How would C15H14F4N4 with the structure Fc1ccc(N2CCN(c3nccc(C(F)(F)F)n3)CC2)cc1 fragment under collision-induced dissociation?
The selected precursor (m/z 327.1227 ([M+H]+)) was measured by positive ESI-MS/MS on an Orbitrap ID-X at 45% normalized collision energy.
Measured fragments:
190.0585 100 C7H7F3N3+
138.0712 65 C8H9FN+
216.0743 18 C9H9F3N3+
136.0557 16 C8H7FN+
118.0650 3 C8H8N+
170.0524 3 C7H6F2N3+
